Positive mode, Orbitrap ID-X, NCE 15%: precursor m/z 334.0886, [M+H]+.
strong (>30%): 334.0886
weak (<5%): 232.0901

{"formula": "C15H16ClN5S", "fragments": "232.0901 C12H14N3S+", "smiles": "Cc1sc2ncnc(N3CC(Cn4cc(Cl)cn4)C3)c2c1C"}
